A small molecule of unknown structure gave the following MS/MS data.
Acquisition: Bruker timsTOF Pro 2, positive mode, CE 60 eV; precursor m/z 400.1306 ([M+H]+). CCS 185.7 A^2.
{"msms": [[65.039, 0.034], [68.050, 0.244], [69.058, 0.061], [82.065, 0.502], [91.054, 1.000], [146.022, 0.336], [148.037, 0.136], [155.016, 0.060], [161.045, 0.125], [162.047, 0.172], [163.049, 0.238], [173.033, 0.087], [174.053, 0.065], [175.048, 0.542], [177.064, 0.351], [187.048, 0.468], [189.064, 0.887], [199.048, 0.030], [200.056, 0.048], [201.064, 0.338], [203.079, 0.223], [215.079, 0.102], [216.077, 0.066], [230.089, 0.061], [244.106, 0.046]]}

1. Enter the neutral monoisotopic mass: 399.1228
2. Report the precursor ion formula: C18H21F3N3O2S+
3. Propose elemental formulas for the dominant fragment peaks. 201.064 C9H8F3N2+, 189.064 C8H8F3N2+, 187.048 C8H6F3N2+, 177.064 C7H8F3N2+, 175.048 C7H6F3N2+, 146.022 C6H3F3N+, 91.054 C7H7+, 82.065 C5H8N+
4. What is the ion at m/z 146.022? C6H3F3N+
5. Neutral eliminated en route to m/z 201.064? C9H13NO2S
6. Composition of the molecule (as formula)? C18H20F3N3O2S
7. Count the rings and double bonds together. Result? 9
8. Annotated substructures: aniline nitrogen, sulfonamide, benzene ring, pyridine, trifluoromethyl
9. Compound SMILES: Cc1ccc(S(=O)(=O)N2CCCN(c3ccc(C(F)(F)F)cn3)CC2)cc1
